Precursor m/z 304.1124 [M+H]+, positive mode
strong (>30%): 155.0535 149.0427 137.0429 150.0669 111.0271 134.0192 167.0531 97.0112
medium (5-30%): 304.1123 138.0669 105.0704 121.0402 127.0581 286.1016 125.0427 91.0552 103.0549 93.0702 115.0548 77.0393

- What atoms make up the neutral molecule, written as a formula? C15H17N3O2S
- Annotate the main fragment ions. 167.0531 C9H11OS+, 155.0535 C8H11OS+, 150.0669 C7H8N3O+, 149.0427 C9H9S+, 137.0429 C8H9S+, 134.0192 C8H6S+, 111.0271 C6H7S+, 97.0112 C5H5S+
- Product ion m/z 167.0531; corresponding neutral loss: C6H7N3O
- Give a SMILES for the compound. O=C(NCC1(C)OCCc2sccc21)c1ccc(C)nn1
- MS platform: Bruker timsTOF Pro 2
- Energy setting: 20/40/60 eV combined
- Collision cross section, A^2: 166.5
